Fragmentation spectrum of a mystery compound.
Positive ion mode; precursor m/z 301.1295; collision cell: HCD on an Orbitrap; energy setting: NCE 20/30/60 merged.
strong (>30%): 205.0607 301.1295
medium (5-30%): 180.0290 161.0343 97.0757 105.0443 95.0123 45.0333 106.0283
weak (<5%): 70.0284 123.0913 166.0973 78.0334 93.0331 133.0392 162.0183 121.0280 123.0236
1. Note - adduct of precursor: [M+H]+
2. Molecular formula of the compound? C15H16N4O3
3. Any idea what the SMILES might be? Cc1cc(C)n(CCNC(=O)c2cc(-c3ccco3)on2)n1
